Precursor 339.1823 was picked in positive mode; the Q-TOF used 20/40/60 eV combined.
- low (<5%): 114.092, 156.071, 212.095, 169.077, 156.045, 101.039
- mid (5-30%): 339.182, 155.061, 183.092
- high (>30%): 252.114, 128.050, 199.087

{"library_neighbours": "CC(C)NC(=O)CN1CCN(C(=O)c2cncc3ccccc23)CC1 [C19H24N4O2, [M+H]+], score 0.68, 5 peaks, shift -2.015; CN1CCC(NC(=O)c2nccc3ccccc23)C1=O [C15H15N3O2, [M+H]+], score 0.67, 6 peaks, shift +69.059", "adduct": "[M+H]+", "neutral_mass": "338.1743", "candidate_formulas": "C16H31FO2S2 (+0.2 ppm), C11H24ClFN8O (+1.4 ppm), C19H22N4O2 (+2.2 ppm); 38 CHNOPSFCl formulas within 10 ppm", "formula": "C19H22N4O2", "neutral_losses": "C4H9NO (morpholine) to 252.114", "smiles": "N#CCCN(CCN1CCOCC1)C(=O)c1nccc2ccccc12"}
